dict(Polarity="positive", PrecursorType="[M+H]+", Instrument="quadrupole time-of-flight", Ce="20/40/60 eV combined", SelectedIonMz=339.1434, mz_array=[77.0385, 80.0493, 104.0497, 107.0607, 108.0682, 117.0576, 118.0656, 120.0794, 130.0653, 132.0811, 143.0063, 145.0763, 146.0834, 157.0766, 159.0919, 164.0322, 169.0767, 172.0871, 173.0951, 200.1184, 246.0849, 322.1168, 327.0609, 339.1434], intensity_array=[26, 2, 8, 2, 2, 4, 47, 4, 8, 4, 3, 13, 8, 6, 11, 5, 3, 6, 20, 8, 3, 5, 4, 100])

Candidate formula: C16H17F3N4O. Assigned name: 3-[(5-methyl-1-phenyl-1H-pyrazol-4-yl)amino]-1-(2,2,2-trifluoroethyl)pyrrolidin-2-one. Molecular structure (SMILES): FC(F)(F)CN1CCC(Nc2cnn(-c3ccccc3)c2C)C1=O.
